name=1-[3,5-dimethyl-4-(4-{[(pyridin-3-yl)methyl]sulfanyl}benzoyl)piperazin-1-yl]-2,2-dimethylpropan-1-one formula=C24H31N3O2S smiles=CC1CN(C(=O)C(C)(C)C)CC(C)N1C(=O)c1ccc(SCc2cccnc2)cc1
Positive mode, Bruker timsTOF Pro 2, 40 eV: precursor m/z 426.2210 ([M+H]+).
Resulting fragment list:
masses = [92.0495,135.9979,228.0482,230.0458]
heights = [12,3,100,6]
CCS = 193.2
